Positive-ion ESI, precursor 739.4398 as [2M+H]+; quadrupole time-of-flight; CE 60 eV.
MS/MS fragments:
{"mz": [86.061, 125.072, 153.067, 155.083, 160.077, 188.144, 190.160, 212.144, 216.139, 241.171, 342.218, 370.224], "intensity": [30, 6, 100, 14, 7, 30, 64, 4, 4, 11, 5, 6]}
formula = C20H27N5O2
precursor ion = C40H55N10O4+
fragments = 190.160 C13H20N+; 188.144 C13H18N+; 86.061 C4H8NO+
groups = amide; benzene ring
smiles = O=C(Cn1cc(C(=O)N2CCc3ccc(C(C)(C)C)cc3C2)nn1)N(C)C
